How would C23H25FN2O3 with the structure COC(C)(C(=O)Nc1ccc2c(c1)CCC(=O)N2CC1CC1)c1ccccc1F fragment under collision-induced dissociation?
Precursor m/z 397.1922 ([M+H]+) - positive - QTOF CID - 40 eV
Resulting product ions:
{"ms2": [[121.045, 100, "C8H6F+"], [153.071, 37, "C9H10FO+"], [267.118, 42], [282.116, 21, "C17H15FN2O+"], [283.124, 65, "C17H16FN2O+"], [295.122, 57], [311.119, 47, "C18H16FN2O2+"], [337.171, 53, "C21H22FN2O+"]]}
